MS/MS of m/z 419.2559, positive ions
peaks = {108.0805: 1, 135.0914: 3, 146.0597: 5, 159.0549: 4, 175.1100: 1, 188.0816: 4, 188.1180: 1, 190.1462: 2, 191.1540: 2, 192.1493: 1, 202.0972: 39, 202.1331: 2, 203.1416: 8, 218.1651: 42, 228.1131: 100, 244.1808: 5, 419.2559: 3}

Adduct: [M+H]+
Formula: C24H30N6O
Fragments: 244.1808 C15H22N3+, 228.1131 C13H14N3O+, 218.1651 C13H20N3+, 203.1416 C12H17N3+, 202.0972 C11H12N3O+
Smiles: Cn1c(N2CCN(c3nc(C(C)(C)C)nc4c3CCC4)CC2)nc2ccccc2c1=O
Instrument: Orbitrap ID-X
Collision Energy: NCE 60
